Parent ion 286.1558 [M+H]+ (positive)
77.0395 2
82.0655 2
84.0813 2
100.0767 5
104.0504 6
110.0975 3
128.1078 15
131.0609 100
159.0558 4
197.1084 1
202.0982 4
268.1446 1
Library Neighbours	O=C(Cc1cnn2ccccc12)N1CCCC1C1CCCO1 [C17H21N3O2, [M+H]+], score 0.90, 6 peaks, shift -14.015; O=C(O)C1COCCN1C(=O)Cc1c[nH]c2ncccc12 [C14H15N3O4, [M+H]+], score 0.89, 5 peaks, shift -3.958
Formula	C16H19N3O2
Smiles	O=C(Cc1n[nH]c2ccccc12)N1CCOC2(CCC2)C1
Instrument	Bruker timsTOF Pro 2
Collision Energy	40 eV
